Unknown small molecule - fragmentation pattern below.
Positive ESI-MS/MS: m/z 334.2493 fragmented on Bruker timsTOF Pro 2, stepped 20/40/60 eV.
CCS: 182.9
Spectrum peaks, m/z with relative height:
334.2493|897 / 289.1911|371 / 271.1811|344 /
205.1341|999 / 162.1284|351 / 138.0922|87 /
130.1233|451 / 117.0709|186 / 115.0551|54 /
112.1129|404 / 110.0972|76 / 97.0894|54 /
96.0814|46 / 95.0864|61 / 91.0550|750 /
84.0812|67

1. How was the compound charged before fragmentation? [M+H]+
2. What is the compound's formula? C19H31N3O2
3. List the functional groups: alcohol, tertiary amine, urea, benzene ring, pyrrolidine
4. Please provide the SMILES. CN(C)CC(Cc1ccccc1)NC(=O)N1CCCC1C(C)(C)O
